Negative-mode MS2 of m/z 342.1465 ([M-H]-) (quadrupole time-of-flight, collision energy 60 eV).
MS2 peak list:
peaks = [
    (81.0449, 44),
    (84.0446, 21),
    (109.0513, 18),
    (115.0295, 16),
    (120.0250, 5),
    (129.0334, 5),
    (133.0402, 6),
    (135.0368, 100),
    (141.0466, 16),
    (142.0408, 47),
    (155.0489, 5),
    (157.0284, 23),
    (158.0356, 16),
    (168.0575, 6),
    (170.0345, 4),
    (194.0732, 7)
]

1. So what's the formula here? C16H18FN7O
2. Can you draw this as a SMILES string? CC(C)(NC(=O)C1CCN(c2ccc(C#N)cc2F)C1)c1nnn[nH]1
